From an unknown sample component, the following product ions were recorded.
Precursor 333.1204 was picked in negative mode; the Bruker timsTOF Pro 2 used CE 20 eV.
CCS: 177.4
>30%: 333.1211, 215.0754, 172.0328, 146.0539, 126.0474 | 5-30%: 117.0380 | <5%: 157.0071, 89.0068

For [M-H]- the neutral molecule weighs 333.1204 + 1.0073 = 334.1277.
Accurate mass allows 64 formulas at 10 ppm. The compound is C13H20F2N4O2S (+0.5 ppm, 5 rings plus double bonds).
Assigned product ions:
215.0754 C8H9F2N4O-, loss of C5H10OS
172.0328 C6H4F2N3O-, loss of C7H15NOS
146.0539 C5H6F2N3-, loss of C8H13NO2S
126.0474 C5H5FN3-, loss of C8H14FNO2S
117.0380 C5H9OS-, loss of C8H10F2N4O
89.0068 C3H5OS-, loss of C10H14F2N4O
The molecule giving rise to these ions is Cn1cc(NC(=O)NCCOC2CCSCC2)c(C(F)F)n1 (C13H20F2N4O2S).
